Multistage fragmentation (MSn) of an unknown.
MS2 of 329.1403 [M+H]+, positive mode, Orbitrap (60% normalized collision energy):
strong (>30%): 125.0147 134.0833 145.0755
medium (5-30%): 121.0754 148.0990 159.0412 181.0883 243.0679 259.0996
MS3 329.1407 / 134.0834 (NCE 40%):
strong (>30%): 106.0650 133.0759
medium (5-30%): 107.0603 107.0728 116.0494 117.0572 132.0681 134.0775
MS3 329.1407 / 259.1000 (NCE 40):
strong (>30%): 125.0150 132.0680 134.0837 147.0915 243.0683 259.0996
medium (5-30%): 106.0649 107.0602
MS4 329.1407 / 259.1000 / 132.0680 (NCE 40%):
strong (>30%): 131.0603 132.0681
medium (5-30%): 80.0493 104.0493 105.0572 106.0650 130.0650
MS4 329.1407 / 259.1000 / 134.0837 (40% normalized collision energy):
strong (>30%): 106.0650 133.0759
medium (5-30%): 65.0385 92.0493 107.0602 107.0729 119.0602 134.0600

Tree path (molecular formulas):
C19H22ClN2O+, minus C11H12ClO gives C8H10N2+
C19H22ClN2O+, minus C4H6O gives C15H16ClN2+, minus C7H8Cl gives C8H8N2+
C19H22ClN2O+, minus C4H6O gives C15H16ClN2+, minus C7H6Cl gives C8H10N2+
Which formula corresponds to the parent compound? C19H21ClN2O. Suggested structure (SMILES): CC1CCN(c2cc(N)cc(C(=O)c3ccc(Cl)cc3)c2)CC1.
